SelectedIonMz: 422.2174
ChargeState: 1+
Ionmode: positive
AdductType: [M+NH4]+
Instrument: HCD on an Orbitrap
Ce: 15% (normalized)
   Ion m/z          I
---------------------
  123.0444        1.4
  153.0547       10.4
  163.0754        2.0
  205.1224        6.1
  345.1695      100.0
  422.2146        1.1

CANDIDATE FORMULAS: C22H28O7 (+0.2 ppm), C20H30F2O4S (+0.7 ppm), C17H29ClN4O5 (+2.3 ppm); 59 CHNOPSFCl formulas within 5 ppm
FORMULA: C22H28O7
PRECURSOR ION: C22H32NO7+
CLASS: Diarylheptanoids / Linear diarylheptanoids
NAME: [1-(3,4-dihydroxy-5-methoxyphenyl)-7-(3,4-dihydroxyphenyl)heptan-3-yl] acetate
SMILES: COc1cc(CCC(CCCCc2ccc(O)c(O)c2)OC(C)=O)cc(O)c1O
